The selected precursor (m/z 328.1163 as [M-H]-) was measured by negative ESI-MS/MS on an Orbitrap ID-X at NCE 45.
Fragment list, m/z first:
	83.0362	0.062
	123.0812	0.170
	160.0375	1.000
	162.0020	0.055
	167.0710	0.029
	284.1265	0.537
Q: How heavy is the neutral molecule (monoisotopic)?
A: 329.1239
Q: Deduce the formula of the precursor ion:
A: C16H17F3NO3-
Q: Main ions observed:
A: 284.1265 C15H17F3NO-, 160.0375 C7H5F3N-, 123.0812 C8H11O-
Q: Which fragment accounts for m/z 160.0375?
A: C7H5F3N-
Q: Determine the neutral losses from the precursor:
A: CO2 (carbon dioxide) to 284.1265
Q: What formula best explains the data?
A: C16H18F3NO3
Q: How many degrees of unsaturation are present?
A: 7
Q: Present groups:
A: carboxylic acid; amide; benzene ring; trifluoromethyl
Q: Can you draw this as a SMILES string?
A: C1CCCC1(CC(=O)O)CC(=O)Nc1ccc(C(F)(F)F)cc1
Q: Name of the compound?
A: (1-{2-oxo-2-[4-(trifluoromethyl)anilino]ethyl}cyclopentyl)acetic acid
